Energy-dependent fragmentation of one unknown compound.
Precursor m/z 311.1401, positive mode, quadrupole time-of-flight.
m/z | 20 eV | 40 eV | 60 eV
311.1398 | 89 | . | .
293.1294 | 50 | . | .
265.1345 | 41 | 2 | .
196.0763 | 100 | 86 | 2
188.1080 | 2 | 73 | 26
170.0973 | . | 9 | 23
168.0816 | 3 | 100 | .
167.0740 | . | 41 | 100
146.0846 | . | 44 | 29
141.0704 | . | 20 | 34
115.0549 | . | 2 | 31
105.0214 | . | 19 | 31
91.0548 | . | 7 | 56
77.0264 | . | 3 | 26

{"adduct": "[M+H]+", "fragments": "293.1294 C18H17N2O2+, 265.1345 C17H17N2O+, 188.1080 C12H14NO+, 170.0973 C12H12N+, 168.0816 C12H10N+, 146.0846 C9H10N2+, 141.0704 C11H9+, 115.0549 C9H7+", "formula": "C18H18N2O3", "smiles": "O=C(O)c1ccc(C(=O)N2CCCC2Cc2ccccc2)cn1"}
